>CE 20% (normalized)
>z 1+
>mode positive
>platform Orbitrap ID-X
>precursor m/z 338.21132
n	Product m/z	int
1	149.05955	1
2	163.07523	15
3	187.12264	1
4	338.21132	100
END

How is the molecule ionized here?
[M+H]+
Possible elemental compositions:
C22H27NO2 (-0.4 ppm), C17H30F3NS (-3.1 ppm), C19H28FNO3 (-3.8 ppm); 12 CHNOPSFCl formulas within 5 ppm
What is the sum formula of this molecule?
C22H27NO2
Fragment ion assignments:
163.07523 C10H11O2+
Compound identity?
4-benzyl-1-(4-propoxybenzoyl)piperidine
Tentative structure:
CCCOc1ccc(C(=O)N2CCC(Cc3ccccc3)CC2)cc1
